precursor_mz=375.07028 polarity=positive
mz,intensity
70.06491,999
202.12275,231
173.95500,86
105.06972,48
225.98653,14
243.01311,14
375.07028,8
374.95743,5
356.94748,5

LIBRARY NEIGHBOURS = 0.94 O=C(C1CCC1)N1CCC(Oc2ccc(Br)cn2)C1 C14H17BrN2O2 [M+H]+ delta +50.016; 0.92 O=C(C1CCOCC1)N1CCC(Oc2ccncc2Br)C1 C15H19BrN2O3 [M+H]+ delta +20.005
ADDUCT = [M+H]+
FORMULA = C18H19BrN2O2
SMILES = Cc1cccc(CC(=O)N2CCC(Oc3ncccc3Br)C2)c1
INSTRUMENT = Orbitrap ID-X
COLLISION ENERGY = 30% (normalized)
